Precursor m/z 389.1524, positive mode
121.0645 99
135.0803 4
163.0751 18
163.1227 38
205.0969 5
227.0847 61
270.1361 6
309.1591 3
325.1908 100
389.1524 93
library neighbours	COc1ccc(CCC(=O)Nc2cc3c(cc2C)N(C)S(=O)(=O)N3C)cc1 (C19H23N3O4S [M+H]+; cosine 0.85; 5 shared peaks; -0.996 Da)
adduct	[M+H]+
formula	C20H24N2O4S
fragments	325.1908 C20H25N2O2+, 227.0847 C10H15N2O2S+, 121.0645 C8H9O+
rdbe	10
smiles	COc1ccc(CCC(=O)Nc2ccc(N3CCCCS3(=O)=O)cc2)cc1
instrument	Orbitrap ID-X
collision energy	NCE 20
